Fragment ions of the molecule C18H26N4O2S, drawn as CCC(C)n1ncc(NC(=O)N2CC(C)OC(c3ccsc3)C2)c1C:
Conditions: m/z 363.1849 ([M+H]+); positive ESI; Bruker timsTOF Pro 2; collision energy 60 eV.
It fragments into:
strong (>30%): 124.0511
medium (5-30%): 81.0459 82.0532 96.0563 97.0113 107.0249 111.0271 136.0225
weak (<5%): 69.0458 77.0396 80.0504 97.0403 99.0269 110.0191 118.0655 134.0190 137.0298
